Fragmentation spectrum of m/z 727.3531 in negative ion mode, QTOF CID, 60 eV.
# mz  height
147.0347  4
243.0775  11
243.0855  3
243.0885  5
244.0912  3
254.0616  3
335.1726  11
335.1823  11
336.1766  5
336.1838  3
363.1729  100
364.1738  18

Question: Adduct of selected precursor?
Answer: [2M-H]-
Question: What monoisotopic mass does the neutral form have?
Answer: 364.1787
Question: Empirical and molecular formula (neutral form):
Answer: C22H24N2O3
Question: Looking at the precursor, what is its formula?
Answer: C44H47N4O6-
Question: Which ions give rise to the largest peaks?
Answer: 363.1729 C22H23N2O3-; 243.0775 C13H11N2O3-
Question: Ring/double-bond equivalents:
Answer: 12
Question: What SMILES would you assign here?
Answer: CCC(c1ccccc1)C1CCCN1C(=O)c1ccc2c(c1)NC(=O)CO2
